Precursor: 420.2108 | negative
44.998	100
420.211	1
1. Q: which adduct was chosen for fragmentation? [M+HCOO]-
2. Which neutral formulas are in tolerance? C18H28F3N3O2 (-2.0 ppm), C13H26FN9O3 (-4.4 ppm), C21H30FN3S (-4.9 ppm); 20 CHNOPSFCl formulas within 5 ppm
3. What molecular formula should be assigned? C18H28F3N3O2
4. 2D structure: N1(CC(=O)N2CCCC(C(F)(F)F)C2)CCCC(C(=O)NCC2CC2)C1
5. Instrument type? Orbitrap ID-X
6. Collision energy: stepped or merged NCE 15/20/60
